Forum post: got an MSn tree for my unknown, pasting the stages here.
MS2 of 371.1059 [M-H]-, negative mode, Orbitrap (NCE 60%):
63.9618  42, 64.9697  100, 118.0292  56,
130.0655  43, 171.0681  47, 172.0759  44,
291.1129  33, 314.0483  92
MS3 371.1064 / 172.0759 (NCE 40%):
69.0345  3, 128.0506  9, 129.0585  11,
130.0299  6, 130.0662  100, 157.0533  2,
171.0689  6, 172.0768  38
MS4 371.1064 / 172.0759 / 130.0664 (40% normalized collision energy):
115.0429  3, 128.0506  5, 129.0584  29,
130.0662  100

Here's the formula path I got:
C19H19N2O4S-, minus C8H9NO3S gives C11H10NO-, minus C2H2O gives C9H8N-
1. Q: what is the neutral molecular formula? C19H20N2O4S
2. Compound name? 4-(3,5-DIMETHYL-1,2-OXAZOL-4-YL)-N-[(4-METHOXYPHENYL)METHYL]BENZENE-1-SULFONAMIDE
3. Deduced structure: COc1ccc(CNS(=O)(=O)c2ccc(-c3c(C)noc3C)cc2)cc1
